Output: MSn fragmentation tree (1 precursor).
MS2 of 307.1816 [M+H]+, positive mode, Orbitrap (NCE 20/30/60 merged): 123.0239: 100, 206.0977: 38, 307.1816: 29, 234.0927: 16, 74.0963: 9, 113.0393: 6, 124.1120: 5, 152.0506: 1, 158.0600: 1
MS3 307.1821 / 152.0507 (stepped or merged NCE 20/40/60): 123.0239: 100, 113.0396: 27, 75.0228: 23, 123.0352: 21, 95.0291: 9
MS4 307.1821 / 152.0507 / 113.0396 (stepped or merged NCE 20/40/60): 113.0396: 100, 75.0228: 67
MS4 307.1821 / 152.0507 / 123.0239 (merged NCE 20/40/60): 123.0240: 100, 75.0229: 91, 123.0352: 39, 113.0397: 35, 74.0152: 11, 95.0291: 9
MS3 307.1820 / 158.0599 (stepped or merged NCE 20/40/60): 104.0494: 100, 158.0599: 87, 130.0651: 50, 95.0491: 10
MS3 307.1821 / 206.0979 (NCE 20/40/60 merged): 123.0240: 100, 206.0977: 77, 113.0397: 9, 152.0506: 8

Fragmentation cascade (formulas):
C17H24FN2O2+, minus C9H17NO gives C8H7FNO+, minus C2HN gives C6H6FO+
C17H24FN2O2+, minus C9H17NO gives C8H7FNO+, minus CH3N gives C7H4FO+
C17H24FN2O2+, minus C7H16FNO gives C10H8NO+
C17H24FN2O2+, minus C5H11NO gives C12H13FNO+
Formula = C17H23FN2O2
Smiles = O=C(NCCCC)C1CCN(C(=O)c2ccccc2F)CC1
